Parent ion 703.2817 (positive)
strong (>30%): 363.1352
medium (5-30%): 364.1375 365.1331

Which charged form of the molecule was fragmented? [2M+Na]+. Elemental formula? C16H24N2O4S. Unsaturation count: 6. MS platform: Bruker timsTOF Pro 2. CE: 40 eV. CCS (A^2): 250.7.
